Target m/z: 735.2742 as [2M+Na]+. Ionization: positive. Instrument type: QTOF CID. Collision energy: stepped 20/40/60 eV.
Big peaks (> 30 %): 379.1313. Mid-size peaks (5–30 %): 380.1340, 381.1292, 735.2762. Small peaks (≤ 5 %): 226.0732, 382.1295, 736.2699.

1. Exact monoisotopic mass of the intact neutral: 356.1419
2. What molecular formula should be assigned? C17H20N6OS
3. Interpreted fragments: 379.1313 C17H20N6NaOS+
4. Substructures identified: amide, thiazole, pyrimidine
5. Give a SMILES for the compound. Cc1cc(C)n2nc(C(=O)NCCc3nc4c(s3)CCCC4)nc2n1
